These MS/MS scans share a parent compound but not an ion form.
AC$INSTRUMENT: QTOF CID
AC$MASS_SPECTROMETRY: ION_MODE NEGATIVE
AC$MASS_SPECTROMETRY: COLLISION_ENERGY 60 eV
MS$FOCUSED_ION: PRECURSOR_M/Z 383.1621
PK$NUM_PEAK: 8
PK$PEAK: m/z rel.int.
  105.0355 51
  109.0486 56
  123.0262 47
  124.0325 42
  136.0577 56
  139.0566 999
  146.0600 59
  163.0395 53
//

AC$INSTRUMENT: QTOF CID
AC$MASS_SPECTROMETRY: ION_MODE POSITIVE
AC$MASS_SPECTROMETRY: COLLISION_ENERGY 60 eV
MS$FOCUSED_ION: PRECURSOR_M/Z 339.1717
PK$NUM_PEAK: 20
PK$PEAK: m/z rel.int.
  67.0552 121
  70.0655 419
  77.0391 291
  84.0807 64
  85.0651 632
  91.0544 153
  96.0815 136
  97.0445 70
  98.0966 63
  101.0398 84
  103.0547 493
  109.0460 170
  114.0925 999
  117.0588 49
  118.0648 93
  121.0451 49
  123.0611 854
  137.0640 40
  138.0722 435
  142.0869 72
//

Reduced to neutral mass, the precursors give 338.1639 from 383.1621 as [M+HCOO]-; 338.1644 from 339.1717 as [M+H]+.
- Which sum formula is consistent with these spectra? C17H23FN2O4
- Major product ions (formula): from the [M+H]+ precursor, 138.0722 C8H9FN+; 123.0611 C8H8F+; 114.0925 C6H12NO+; 103.0547 C8H7+; 85.0651 C5H9O+
- Assigned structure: C1(O)CCCCN(CC(=O)NCc2ccc(F)c(COC)c2)C1=O
- Which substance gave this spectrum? N-{[4-fluoro-3-(methoxymethyl)phenyl]methyl}-2-(3-hydroxy-2-oxoazepan-1-yl)acetamide
